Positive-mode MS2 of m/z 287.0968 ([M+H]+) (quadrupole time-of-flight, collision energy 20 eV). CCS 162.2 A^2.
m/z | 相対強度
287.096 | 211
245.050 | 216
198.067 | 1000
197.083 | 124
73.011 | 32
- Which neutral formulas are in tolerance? C9H18O10 (-1.7 ppm), C11H21ClFO3P (-2.0 ppm), C14H14N4OS (+2.4 ppm), C13H16ClFN2O2 (+3.8 ppm), C15H15N2O2P (+8.4 ppm); 37 CHNOPSFCl formulas within 10 ppm
- Suggest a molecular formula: C14H14N4OS
- Assigned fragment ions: 197.083 C11H9N4+, 73.011 C3H5S+
- Report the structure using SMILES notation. CC(CO)Sc1ccc2nnc(-c3ccccc3)n2n1
